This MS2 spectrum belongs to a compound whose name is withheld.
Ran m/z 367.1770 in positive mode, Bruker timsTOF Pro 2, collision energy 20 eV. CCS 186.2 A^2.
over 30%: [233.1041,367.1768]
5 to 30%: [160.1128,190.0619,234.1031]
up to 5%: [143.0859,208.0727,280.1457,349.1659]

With [M+H]+ as the ion type, we get M = 367.1770 - 1.0073 = 366.1697.
With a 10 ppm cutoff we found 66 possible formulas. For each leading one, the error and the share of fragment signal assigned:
C13H22N10OS -0.4 ppm, 100%
C20H22N4O3 +1.5 ppm, 100%
C18H27N2O4P -3.1 ppm, 100%
C19H27ClN2O3 -3.5 ppm, 100%
C14H23N8O2P +4.3 ppm, 100%
Coverage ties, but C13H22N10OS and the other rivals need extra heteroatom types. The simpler C20H22N4O3 is right (+1.5 ppm; RDBE 12).
Candidate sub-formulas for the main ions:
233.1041 C11H13N4O2+, loss of C9H10O
190.0619 C9H8N3O2+, loss of C11H15NO
160.1128 C11H14N+, loss of C9H9N3O3
143.0859 C11H11+, loss of C9H12N4O3
Matched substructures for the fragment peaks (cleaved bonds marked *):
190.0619 *C(=O)c1nc(-c2cnn(C)c2)oc1C
It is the C20H22N4O3 compound drawn as Cc1oc(-c2cnn(C)c2)nc1C(=O)N1CCOC(C)(c2ccccc2)C1.
